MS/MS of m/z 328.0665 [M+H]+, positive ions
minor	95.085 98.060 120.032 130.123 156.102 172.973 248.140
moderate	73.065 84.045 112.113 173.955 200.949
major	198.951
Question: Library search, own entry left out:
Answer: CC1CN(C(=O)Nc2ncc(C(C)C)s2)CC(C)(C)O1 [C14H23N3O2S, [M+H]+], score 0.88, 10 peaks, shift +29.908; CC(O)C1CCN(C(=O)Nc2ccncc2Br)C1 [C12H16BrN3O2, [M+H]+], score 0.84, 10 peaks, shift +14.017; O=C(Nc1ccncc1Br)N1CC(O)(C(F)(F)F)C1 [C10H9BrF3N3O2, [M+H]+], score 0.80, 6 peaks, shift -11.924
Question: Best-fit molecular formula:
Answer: C13H18BrN3O2
Question: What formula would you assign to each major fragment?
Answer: 198.951 C6H4BrN2O+, 130.123 C7H16NO+, 112.113 C7H14N+, 84.045 C4H6NO+, 73.065 C4H9O+
Question: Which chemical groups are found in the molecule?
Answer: urea, pyridine, morpholine, aryl bromide
Question: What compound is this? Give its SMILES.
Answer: CC1CN(C(=O)Nc2ccncc2Br)CC(C)(C)O1
Question: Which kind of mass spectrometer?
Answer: Bruker timsTOF Pro 2
Question: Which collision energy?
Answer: 40 eV
Question: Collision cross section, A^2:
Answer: 170.5
